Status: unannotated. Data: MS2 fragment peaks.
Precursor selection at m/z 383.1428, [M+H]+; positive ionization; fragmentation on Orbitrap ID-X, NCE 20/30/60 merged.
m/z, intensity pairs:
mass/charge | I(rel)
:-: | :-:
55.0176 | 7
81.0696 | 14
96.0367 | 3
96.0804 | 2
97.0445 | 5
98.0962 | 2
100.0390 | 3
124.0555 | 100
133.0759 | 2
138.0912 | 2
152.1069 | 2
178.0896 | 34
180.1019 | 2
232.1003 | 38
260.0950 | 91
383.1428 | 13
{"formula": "C18H23FN2O4S", "smiles": "CS(=O)(=O)CC1CCCN(C(=O)C2CC(=O)N(c3cccc(F)c3)C2)C1"}
